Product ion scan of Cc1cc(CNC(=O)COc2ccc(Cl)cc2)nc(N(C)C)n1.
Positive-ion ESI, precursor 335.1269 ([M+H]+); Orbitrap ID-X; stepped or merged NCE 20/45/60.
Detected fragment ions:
95.0601:38[C5H7N2+] 148.0629:104 150.1024:85[C8H12N3+] 151.1102:187[C8H13N3+] 162.0660:28[C8H8N3O+] 165.1134:567[C8H13N4+] 166.1212:65[C8H14N4+] 167.1290:49[C8H15N4+] 177.0896:128 178.0975:63[C9H12N3O+] 208.1320:82 335.1272:999[C16H20ClN4O2+]
